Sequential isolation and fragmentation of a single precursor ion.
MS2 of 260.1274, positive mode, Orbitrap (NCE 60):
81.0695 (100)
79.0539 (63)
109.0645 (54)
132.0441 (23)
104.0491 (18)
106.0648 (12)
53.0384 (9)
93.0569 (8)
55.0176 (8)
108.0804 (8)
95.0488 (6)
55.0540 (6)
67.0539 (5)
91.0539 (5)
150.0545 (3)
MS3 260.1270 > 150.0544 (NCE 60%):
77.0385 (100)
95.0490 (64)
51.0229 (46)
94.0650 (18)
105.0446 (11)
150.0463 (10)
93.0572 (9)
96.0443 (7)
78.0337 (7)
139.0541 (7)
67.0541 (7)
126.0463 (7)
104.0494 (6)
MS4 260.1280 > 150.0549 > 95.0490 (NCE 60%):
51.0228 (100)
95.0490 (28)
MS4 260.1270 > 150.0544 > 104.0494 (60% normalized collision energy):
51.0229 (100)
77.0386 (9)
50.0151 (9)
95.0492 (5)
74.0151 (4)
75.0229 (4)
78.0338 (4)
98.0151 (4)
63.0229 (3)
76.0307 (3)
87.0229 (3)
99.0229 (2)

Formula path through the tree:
C15H18NO3+ -(C7H10O)-> C8H8NO2+ -(C2HNO)-> C6H7O+
C15H18NO3+ -(C7H10O)-> C8H8NO2+ -(CH2O2)-> C7H6N+
Which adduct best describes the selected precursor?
[M+H]+
Q: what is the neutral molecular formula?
C15H17NO3
Enter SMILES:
Cc1ccc(NC(=O)C2C3CCCC32)cc1C(=O)O
